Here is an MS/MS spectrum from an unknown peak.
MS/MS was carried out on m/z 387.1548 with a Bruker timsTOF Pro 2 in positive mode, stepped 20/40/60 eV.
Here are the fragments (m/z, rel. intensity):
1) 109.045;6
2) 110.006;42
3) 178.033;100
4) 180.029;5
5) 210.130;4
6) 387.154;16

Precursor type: [M+H]+
MolecularFormula: C21H23FN2O2S
Top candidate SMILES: Cc1oc(-c2cccs2)nc1CN(Cc1ccc(F)cc1)C1CCOCC1
